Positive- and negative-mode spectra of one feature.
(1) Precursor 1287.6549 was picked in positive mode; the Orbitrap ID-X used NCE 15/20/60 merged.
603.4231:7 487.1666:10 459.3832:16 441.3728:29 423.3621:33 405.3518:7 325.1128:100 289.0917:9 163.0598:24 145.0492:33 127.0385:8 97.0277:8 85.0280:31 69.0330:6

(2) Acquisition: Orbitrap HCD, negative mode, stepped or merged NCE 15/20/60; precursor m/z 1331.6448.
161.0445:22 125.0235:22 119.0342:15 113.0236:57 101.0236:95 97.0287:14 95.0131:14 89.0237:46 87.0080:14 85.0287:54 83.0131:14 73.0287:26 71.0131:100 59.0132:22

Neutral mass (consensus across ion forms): 1286.6476 from 1287.6549 as [M+H]+; 1286.6466 from 1331.6448 as [M+HCOO]-
Question: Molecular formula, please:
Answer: C60H102O29
Question: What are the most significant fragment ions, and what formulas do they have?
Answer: from the [M+HCOO]- precursor, 113.0236 C5H5O3-, 101.0236 C4H5O3-, 89.0237 C3H5O3-, 85.0287 C4H5O2-, 71.0131 C3H3O2-
Question: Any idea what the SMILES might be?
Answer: CC(CCC(OC1OC(COC2OC(CO)C(O)C(O)C2O)C(O)C(O)C1OC1OC(CO)C(O)C(O)C1O)C(C)(C)O)C1CCC2(C)C3CC=C4C(CCC(OC5OC(CO)C(OC6OC(CO)C(O)C(O)C6O)C(O)C5O)C4(C)C)C3(C)C(O)CC12C
Question: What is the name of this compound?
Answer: Isomogroside V
